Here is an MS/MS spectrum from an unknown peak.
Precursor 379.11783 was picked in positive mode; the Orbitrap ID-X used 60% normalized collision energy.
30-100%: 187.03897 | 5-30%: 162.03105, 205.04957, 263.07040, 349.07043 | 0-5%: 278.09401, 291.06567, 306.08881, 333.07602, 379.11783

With [M+H]+ as the ion type, we get M = 379.11783 - 1.0073 = 378.1106.
How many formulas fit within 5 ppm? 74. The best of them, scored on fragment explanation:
C22H18O6 +0.6 ppm, 100%
C10H25Cl2N6O3P +0.7 ppm, 99%
C20H20F2O3S +1.1 ppm, 97%
C15H18N6O4S -1.2 ppm, 91%
C10H18F4N6O3S +2.2 ppm, 97%
Tied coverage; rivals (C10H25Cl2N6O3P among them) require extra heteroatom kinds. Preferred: C22H18O6, +0.6 ppm, RDBE 14.
Major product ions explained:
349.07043 C20H13O6+, loss of C2H6
291.06567 C18H11O4+, loss of C4H8O2
263.07040 C17H11O3+, loss of C5H8O3
187.03897 C11H7O3+, loss of C11H12O3
162.03105 C9H6O3+, loss of C13H13O3
Everything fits Jamaicin, C22H18O6, SMILES COc1cc2c(cc1-c1coc3c4c(ccc3c1=O)OC(C)(C)C=C4)OCO2.
Based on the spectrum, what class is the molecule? Phenylpropanoids and polyketides > Isoflavonoids
Source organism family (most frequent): Fabaceae
